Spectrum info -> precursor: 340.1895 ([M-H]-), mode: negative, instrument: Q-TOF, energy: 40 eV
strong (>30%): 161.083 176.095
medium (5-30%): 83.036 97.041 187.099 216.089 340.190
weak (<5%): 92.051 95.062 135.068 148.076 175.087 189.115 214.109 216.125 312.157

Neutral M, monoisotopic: 341.1964
State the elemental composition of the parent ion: C17H22N7O-
Which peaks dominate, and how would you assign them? 312.157 C15H18N7O-, 216.125 C11H14N5-, 216.089 C10H10N5O-, 187.099 C10H11N4-, 176.095 C8H10N5-, 161.083 C8H9N4-, 135.068 C6H7N4-, 97.041 C4H5N2O-
State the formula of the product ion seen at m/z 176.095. C8H10N5-
Detected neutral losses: C2H4 (ethylene) to 312.157
What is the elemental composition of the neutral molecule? C17H23N7O
Rings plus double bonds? 10
Present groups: aniline nitrogen, imidazole, pyrimidine
Top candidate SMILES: CCCc1cc(NC2CCOC2c2nccn2CC)n2ncnc2n1
Record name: N-[(2S,3S)-2-(1-ethyl-1H-imidazol-2-yl)oxolan-3-yl]-5-propyl-[1,2,4]triazolo[1,5-a]pyrimidin-7-amine
